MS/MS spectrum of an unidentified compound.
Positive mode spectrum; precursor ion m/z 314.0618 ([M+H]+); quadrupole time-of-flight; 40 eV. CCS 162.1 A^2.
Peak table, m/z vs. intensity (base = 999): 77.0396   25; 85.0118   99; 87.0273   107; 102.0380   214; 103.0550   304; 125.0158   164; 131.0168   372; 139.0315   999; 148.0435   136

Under [M+H]+, neutral M equals 314.0618 - 1.0073 = 313.0545 Da.
Accurate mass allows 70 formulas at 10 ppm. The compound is C14H16ClNO3S (+1.9 ppm, 7 rings plus double bonds).
Proposed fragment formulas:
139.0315 C8H8Cl+, loss of C6H9NO3S
131.0168 C5H7O2S+, loss of C9H10ClNO
125.0158 C7H6Cl+, loss of C7H11NO3S; chlorobenzyl
103.0550 C8H7+, loss of C6H10ClNO3S
102.0380 C4H8NS+, loss of C10H9ClO3
Annotation: O=C(CCc1ccccc1Cl)NC1(C(=O)O)CCSC1, C14H16ClNO3S
